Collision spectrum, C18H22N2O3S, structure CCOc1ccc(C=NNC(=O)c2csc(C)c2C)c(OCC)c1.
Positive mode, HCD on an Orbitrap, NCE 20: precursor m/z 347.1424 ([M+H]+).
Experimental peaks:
Product m/z: 347.142 235.108 196.075 192.102 181.043 164.070 151.075 139.021
Abundance: 100 6 2 4 8 9 3 32
